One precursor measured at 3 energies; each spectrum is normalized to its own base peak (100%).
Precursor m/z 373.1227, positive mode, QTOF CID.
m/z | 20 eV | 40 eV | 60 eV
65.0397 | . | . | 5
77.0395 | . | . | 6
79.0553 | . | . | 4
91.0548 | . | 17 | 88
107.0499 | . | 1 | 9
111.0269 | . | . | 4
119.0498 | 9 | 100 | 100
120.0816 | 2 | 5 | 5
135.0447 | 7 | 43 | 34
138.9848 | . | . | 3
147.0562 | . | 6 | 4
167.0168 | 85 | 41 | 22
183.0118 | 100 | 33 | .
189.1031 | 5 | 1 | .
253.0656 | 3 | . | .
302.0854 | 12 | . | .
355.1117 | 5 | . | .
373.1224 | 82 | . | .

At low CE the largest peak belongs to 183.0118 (C8H7O3S+); by high CE, 119.0498 (C8H7O+) is largest.
Question: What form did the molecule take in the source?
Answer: [M+H]+
Question: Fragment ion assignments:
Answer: 302.0854 C16H16NO3S+, 183.0118 C8H7O3S+, 167.0168 C8H7O2S+, 119.0498 C8H7O+, 91.0548 C7H7+
Question: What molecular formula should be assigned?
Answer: C19H20N2O4S
Question: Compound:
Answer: N-[1-(4-methylphenyl)-2-oxopyrrolidin-3-yl]-2,3-dihydro-1-benzofuran-5-sulfonamide
Question: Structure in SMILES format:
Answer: Cc1ccc(N2CCC(NS(=O)(=O)c3ccc4c(c3)CCO4)C2=O)cc1
